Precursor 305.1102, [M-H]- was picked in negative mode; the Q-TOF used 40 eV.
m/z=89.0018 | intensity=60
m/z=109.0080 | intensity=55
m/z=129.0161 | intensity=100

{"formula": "C16H16F2N2O2", "rdbe": "9", "smiles": "Cc1c(NC(=O)c2c(F)ccc(O)c2F)cccc1N(C)C"}
